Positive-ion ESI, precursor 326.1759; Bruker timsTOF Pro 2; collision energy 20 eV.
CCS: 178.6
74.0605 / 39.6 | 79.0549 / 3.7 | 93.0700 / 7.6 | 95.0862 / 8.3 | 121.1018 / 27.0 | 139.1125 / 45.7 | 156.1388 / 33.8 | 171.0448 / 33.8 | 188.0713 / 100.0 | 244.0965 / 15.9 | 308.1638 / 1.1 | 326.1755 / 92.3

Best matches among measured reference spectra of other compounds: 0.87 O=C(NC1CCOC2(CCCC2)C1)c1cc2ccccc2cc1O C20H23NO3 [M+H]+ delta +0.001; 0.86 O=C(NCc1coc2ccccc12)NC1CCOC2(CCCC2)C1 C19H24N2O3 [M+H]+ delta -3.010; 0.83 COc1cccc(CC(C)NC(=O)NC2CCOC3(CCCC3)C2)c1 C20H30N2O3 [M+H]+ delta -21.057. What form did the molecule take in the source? [M+H]+. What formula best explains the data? C20H23NO3. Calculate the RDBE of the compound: 10. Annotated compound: 1-hydroxy-N-{6-oxaspiro[4.5]decan-9-yl}naphthalene-2-carboxamide. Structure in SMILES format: O=C(NC1CCOC2(CCCC2)C1)c1ccc2ccccc2c1O.
